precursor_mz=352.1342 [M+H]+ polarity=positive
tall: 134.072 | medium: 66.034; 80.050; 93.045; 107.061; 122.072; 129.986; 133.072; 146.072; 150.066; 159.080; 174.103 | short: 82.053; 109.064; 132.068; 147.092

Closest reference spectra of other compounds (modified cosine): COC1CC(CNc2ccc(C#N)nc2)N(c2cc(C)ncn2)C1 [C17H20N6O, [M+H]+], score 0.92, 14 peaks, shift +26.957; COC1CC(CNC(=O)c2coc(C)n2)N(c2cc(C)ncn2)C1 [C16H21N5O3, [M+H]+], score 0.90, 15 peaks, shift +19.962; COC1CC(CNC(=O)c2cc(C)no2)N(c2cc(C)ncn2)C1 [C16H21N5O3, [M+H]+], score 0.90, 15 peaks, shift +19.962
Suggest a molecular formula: C16H19ClFN5O
Neutral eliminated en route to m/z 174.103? C6H8ClFN2O
Sum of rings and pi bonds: 9
Groups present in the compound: methoxy; pyridine; pyrrolidine; pyrimidine; aryl fluoride; aryl chloride
Enter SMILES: COC1CC(CNc2ncc(Cl)cc2F)N(c2cc(C)ncn2)C1
Instrument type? Bruker timsTOF Pro 2
Which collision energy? 60 eV
CCS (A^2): 178.0
